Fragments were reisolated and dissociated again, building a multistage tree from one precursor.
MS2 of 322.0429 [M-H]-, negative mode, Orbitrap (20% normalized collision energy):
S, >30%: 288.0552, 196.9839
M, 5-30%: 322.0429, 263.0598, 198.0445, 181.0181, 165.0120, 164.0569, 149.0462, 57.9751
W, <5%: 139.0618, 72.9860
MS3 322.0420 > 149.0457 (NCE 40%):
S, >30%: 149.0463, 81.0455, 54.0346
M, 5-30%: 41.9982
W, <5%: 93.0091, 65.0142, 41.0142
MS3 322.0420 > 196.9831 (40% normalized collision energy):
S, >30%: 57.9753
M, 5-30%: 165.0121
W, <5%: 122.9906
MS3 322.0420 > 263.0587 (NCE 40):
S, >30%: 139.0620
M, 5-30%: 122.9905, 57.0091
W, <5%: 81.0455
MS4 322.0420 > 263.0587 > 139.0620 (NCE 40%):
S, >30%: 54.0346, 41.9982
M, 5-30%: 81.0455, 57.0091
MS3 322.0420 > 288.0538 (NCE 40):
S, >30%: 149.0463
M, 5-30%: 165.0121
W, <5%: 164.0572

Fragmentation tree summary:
C12H12N5O2S2- -(H2S)-> C12H10N5O2S-
Formula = C12H13N5O2S2
Smiles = Cn1nccc1C(=O)NC(=S)NNC(=O)Cc1cccs1
